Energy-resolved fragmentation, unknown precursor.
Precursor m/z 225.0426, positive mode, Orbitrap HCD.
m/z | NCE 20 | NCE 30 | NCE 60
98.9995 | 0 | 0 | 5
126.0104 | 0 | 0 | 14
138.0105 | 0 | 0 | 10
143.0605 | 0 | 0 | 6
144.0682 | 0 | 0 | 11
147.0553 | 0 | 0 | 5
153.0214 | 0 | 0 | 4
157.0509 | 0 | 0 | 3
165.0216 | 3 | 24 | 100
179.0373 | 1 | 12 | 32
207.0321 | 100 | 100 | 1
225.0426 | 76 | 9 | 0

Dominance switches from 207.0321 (C10H8ClN2O+) to 165.0216 (C8H6ClN2+) across the collision energy range.
Adduct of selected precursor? [M+H]+. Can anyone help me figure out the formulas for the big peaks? 207.0321 C10H8ClN2O+; 179.0373 C9H8ClN2+; 165.0216 C8H6ClN2+; 144.0682 C9H8N2+. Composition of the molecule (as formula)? C10H9ClN2O2. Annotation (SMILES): O=C(O)CCc1nc2c(Cl)cccc2[nH]1.
